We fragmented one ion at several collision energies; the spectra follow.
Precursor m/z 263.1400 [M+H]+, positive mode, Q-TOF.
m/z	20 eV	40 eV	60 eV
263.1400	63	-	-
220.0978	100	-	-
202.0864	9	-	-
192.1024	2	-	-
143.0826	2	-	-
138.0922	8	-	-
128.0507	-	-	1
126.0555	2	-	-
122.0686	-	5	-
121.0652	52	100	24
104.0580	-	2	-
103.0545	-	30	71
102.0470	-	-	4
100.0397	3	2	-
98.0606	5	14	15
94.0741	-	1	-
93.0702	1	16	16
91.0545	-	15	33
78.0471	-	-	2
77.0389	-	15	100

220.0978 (C12H14NO3+) dominates at low energy and 77.0389 (C6H5+) at high energy.
- Can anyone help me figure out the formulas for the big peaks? 220.0978 C12H14NO3+; 121.0652 C8H9O+; 103.0545 C8H7+; 98.0606 C5H8NO+; 93.0702 C7H9+; 91.0545 C7H7+; 77.0389 C6H5+
- What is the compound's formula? C14H18N2O3
- 2D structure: CN1CC(C(=O)NCCc2ccccc2O)CC1=O
